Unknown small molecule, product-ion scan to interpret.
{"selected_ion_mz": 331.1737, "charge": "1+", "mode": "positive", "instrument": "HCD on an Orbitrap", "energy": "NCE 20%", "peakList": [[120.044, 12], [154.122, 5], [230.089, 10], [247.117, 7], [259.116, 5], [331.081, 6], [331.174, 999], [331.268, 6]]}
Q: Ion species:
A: [M+H]+
Q: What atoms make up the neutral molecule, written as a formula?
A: C15H21F3N4O
Q: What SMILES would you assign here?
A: Cc1nc(NC2CCN(C3CCOCC3)C2)cc(C(F)(F)F)n1
Q: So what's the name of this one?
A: 2-methyl-N-[1-(oxan-4-yl)pyrrolidin-3-yl]-6-(trifluoromethyl)pyrimidin-4-amine
